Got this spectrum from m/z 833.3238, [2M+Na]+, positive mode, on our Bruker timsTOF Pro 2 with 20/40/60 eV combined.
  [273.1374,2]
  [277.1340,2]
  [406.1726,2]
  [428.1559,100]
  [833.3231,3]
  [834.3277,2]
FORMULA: C21H22F3N3O2
PRECURSOR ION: C42H44F6N6NaO4+
SMILES: c1(F)ccc(CNC(=O)CC2CCCN(C(=O)Nc3ccc(F)c(F)c3)C2)cc1
